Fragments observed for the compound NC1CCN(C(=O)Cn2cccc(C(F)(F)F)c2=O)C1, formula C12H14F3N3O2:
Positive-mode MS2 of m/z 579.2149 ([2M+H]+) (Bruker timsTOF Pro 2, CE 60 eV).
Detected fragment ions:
204.027 Th, 100
87.092 Th, 70
194.042 Th, 8
148.039 Th, 8
174.103 Th, 4
